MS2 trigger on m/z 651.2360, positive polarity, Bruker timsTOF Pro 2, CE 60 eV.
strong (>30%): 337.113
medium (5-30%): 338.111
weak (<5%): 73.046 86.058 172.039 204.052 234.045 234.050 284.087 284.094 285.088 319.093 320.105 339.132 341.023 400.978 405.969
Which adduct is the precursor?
[2M+Na]+
What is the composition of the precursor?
C30H34F6N4NaO4+
Key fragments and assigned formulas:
86.058 C4H8NO+
What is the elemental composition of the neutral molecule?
C15H17F3N2O2
Does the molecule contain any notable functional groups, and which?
amide, benzene ring, trifluoromethyl
Any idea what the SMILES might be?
c1(C(F)(F)F)ccccc1C1CC1NC(=O)CN(C)C(C)=O
